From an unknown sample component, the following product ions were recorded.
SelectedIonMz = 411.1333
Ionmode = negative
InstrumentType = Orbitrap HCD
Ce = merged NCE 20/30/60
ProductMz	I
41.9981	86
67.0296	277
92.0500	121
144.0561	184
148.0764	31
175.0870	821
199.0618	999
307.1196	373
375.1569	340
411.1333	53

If [M+Cl]- is correct, the neutral compound is 411.1333 - 34.9694 = 376.1639 Da.
Candidates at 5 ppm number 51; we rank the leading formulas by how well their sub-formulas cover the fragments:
C20H20N6O2 -2.3 ppm, 100%
C15H21ClN10 -0.1 ppm, 97%
C20H28N2OS2 -1.1 ppm, 94%
C19H24N2O6 +1.2 ppm, 94%
m/z 41.9981 unexplained by C15H21ClN10; explained by C20H20N6O2 as CNO-.
Since C20H20N6O2 explains more fragment intensity than any rival, it was chosen (-2.3 ppm, RDBE 14).
Key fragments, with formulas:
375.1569 C20H19N6O2-, loss of hydrogen chloride (ClH)
307.1196 C17H15N4O2-, loss of C3H5ClN2
199.0618 C10H7N4O-, loss of C10H13ClN2O
175.0870 C10H11N2O-, loss of C10H9ClN4O
67.0296 C3H3N2-, loss of C17H17ClN4O2
Pieces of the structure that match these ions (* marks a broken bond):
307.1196 *c1ncccc1CNC(=O)Nc1cccc(C(=O)NC2CC2)c1
199.0618 *C(=O)NCc1cccnc1-n1ccnc1
175.0870 *Nc1cccc(C(=O)NC2CC2)c1
67.0296 *n1ccnc1
Formula C20H20N6O2 - structure O=C(NCc1cccnc1-n1ccnc1)Nc1cccc(C(=O)NC2CC2)c1.
